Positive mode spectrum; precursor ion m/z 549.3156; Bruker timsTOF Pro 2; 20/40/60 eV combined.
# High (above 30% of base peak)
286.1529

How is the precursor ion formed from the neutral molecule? [2M+Na]+. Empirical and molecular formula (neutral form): C14H21N3O2. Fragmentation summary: 286.1529 C14H21N3NaO2+. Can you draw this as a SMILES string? CC(=O)NC1(c2noc(C3CC3C)n2)CCCCC1.
